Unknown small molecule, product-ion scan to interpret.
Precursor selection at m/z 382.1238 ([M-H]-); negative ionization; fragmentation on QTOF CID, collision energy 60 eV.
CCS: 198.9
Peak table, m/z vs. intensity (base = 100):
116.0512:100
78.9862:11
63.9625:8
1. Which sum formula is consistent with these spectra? C20H21N3O3S
2. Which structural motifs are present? amide; sulfone; benzene ring; pyrazole
3. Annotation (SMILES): C(=O)(NCc1ccc(CS(C)(=O)=O)cc1)c1cc(C)n(-c2ccccc2)n1
